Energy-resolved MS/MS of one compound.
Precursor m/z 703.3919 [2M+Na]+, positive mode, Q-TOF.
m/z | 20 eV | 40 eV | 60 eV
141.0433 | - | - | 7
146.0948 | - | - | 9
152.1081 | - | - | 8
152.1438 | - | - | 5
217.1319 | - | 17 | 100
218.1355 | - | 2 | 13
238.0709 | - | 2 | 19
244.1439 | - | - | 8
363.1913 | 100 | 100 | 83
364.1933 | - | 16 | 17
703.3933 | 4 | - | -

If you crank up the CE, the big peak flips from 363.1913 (C18H24N6NaO+) to 217.1319 (C11H18N2NaO+).
Fragment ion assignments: 363.1913 C18H24N6NaO+, 238.0709 C10H9N5NaO+, 217.1319 C11H18N2NaO+. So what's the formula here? C18H24N6O. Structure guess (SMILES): CC(NC(=O)N1CCCC2CCCC21)c1nnnn1-c1ccccc1. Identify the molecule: N-[1-(1-phenyl-1H-1,2,3,4-tetrazol-5-yl)ethyl]-octahydro-1H-cyclopenta[b]pyridine-1-carboxamide.
